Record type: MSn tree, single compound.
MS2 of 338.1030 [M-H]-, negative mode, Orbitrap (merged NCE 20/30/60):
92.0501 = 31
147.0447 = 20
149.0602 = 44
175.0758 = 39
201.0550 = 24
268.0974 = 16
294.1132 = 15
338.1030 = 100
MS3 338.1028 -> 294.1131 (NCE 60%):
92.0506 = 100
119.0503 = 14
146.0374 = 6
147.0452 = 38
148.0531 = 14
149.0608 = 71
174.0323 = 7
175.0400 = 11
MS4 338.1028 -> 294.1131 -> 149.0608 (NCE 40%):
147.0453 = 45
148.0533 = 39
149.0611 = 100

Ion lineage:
C19H16NO5- -(CO2)-> C18H16NO3- -(C9H7NO)-> C9H9O2-
Suggest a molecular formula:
C19H17NO5
SMILES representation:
O=C(O)c1ccc(NC(=O)C2CC2c2ccc3c(c2)OCCO3)cc1
